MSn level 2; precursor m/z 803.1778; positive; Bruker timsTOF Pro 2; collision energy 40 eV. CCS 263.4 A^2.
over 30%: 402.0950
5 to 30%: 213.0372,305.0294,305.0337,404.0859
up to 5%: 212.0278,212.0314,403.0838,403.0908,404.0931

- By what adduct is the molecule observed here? [2M+H]+
- What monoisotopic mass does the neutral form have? 401.0868
- what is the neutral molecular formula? C19H19N3O3S2
- Can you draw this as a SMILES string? CCS(=O)(=O)c1ccc(Sc2ccccc2C(=O)Nc2cnn(C)c2)cc1
